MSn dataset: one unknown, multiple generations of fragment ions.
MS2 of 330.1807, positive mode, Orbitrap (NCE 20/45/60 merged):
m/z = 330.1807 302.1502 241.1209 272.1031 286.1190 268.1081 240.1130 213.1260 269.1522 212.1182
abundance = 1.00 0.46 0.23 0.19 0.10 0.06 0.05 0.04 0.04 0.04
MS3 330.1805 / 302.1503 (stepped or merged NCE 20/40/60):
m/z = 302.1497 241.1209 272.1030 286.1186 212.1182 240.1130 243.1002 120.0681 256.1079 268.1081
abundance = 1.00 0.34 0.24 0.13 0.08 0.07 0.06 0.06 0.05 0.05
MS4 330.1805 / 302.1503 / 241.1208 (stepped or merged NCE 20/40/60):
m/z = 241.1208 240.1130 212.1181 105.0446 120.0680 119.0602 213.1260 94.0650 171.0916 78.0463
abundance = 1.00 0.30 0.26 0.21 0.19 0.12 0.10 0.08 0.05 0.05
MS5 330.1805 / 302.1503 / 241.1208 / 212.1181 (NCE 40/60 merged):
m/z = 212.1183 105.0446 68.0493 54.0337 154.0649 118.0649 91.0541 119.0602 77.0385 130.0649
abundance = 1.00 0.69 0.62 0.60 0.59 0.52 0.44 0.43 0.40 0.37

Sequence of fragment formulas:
C18H24N3O3+, minus C2H4 gives C16H20N3O3+, minus C2H5O2 gives C14H15N3O+, minus CHO gives C13H14N3+
- Note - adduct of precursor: [M+H]+
- Empirical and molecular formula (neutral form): C18H23N3O3
- Can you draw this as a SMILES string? COc1cc(Nc2cc(C3CCC3)nc(C)n2)cc(OC)c1OC
